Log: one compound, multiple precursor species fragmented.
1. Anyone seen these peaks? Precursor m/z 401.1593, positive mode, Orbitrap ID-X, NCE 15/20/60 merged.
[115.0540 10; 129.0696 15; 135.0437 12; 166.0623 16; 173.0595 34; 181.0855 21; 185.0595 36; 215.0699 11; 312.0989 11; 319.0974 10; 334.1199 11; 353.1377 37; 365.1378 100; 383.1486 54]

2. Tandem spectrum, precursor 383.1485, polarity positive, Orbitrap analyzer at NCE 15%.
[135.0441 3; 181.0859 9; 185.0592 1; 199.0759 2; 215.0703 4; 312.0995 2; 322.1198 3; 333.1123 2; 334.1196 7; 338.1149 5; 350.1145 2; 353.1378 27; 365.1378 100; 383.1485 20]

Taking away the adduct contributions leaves 418.1626 from 401.1593 as [M+H-H2O]+; 418.1624 from 383.1485 as [M+H-2H2O]+.
FORMULA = C22H26O8
FRAGMENTS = from the [M+H-H2O]+ precursor, 383.1486 C22H23O6+, 365.1378 C22H21O5+, 353.1377 C21H21O5+, 185.0595 C12H9O2+, 173.0595 C11H9O2+
CLASS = Aryltetralin lignans
SMILES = COc1cc(C2c3cc4c(cc3C(O)C(CO)C2CO)OCO4)cc(OC)c1OC
NAME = Picropodophyllol
